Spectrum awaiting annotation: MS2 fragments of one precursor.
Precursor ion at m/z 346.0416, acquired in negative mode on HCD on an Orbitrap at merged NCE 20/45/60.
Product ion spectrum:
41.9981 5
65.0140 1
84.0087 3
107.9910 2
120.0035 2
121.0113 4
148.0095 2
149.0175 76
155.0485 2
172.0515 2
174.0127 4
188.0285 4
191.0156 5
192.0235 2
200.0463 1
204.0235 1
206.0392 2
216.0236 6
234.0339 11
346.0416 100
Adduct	[M-H]-
Neutral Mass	347.0495
Precursor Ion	C16H13ClN3O2S-
Fragments	234.0339 C10H8N3O2S-; 216.0236 C10H6N3OS-; 149.0175 C7H5N2S-
Diagnostic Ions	41.9981 = cyanate
Formula	C16H14ClN3O2S
Rdbe	11
Groups	amide, alcohol, benzene ring, thiophene, pyrazole, aryl chloride
Smiles	O=C(NCC(O)c1cccc(Cl)c1)c1cn[nH]c1-c1ccsc1
